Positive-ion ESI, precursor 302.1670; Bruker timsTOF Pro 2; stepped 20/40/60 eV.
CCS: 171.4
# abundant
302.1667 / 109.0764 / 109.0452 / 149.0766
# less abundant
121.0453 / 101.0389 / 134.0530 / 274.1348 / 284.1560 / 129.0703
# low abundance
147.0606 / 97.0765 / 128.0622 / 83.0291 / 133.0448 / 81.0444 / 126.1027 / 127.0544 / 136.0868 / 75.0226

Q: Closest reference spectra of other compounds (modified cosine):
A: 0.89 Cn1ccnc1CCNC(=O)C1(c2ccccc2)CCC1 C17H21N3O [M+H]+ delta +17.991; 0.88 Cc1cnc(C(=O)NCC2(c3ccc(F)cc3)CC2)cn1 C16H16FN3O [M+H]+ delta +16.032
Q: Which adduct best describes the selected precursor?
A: [M+H]+
Q: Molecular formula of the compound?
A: C17H20FN3O
Q: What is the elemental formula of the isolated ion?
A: C17H21FN3O+
Q: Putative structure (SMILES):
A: Cn1ccnc1CCNC(=O)C1(c2cccc(F)c2)CCC1
Q: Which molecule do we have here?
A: 1-(3-fluorophenyl)-N-[2-(1-methyl-1H-imidazol-2-yl)ethyl]cyclobutane-1-carboxamide
